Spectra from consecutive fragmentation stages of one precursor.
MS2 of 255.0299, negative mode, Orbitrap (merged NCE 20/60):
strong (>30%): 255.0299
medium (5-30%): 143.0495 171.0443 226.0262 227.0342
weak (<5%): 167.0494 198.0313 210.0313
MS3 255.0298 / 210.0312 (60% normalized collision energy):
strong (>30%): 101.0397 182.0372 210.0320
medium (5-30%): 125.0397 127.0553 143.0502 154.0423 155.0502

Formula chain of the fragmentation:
C14H7O5-, minus CHO2 gives C13H6O3-
{"adduct": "[M-H]-", "formula": "C14H8O5", "smiles": "O=C1c2ccccc2C(=O)c2c1cc(O)c(O)c2O", "name": "Anthragallol"}
